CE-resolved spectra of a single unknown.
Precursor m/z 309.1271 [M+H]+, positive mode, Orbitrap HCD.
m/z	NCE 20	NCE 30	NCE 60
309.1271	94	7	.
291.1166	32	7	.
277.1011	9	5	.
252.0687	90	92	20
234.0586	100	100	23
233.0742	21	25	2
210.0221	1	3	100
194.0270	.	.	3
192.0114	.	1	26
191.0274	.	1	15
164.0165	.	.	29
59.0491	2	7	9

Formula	C15H20N2O3S
Smiles	CCCn1ccc2sc(C)c(C(=O)NCCOC)c2c1=O
Name	N-(2-METHOXYETHYL)-2-METHYL-4-OXO-5-PROPYL-4H,5H-THIENO[3,2-C]PYRIDINE-3-CARBOXAMIDE
